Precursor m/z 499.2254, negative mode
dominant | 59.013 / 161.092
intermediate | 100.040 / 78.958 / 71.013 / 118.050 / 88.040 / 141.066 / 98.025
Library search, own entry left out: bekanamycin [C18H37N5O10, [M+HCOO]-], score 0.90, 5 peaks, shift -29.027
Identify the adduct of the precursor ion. [M+HCOO]-
Which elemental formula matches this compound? C17H34N4O10
Elemental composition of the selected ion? C18H35N4O12-
Compound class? Carbohydrates and carbohydrate conjugates
Proposed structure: NCC1OC(OC2C(N)CC(N)C(O)C2OC2OC(CO)C(O)C2O)C(N)C(O)C1O
Putative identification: ribostamycin
Which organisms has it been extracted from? Streptomyces ribosidificus, Streptomyces fradiae
MS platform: Orbitrap ID-X
Which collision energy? 60% (normalized)
